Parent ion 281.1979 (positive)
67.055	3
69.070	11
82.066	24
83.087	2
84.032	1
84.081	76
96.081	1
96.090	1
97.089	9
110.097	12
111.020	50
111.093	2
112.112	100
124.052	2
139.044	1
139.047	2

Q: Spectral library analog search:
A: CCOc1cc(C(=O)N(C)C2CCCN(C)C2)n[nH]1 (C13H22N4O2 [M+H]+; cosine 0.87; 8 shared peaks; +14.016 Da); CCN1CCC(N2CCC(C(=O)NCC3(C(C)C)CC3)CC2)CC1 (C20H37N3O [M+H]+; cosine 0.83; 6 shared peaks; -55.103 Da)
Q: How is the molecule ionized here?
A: [M+H]+
Q: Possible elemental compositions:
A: C11H25FN4O3 (-1.6 ppm), C14H24N4O2 (+2.5 ppm), C12H29N2O3P (-3.4 ppm), C9H25ClN8 (+5.5 ppm), C11H28N4O2S (-9.5 ppm); 7 CHNOPSFCl formulas within 10 ppm
Q: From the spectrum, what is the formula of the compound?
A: C14H24N4O2
Q: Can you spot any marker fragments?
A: 84.081 = tetrahydropyridinium (piperidine type)
Q: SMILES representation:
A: CCOc1cc(C(=O)N(C)C2CCN(CC)CC2)n[nH]1
Q: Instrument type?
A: Bruker timsTOF Pro 2
Q: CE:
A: 60 eV
Q: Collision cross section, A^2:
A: 169.0
